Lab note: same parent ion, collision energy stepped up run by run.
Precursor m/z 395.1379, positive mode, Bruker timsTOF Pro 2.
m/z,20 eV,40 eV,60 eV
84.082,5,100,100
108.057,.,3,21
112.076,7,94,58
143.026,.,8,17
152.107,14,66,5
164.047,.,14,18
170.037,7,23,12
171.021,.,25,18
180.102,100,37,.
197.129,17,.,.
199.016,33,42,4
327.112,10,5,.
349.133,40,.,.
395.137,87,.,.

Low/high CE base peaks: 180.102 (C10H14NO2+) / 84.082 (C5H10N+).
Adduct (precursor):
[M+H]+
Formula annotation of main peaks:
349.133 C18H22ClN2O3+, 199.016 C9H8ClO3+, 197.129 C10H17N2O2+, 180.102 C10H14NO2+, 171.021 C8H8ClO2+, 170.037 C8H9ClNO+, 152.107 C9H14NO+, 143.026 C7H8ClO+
Which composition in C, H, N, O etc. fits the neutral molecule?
C19H23ClN2O5
Q: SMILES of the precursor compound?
COc1ccc(C(NC(=O)C2CCCN(C(=O)C3CC3)C2)C(=O)O)cc1Cl
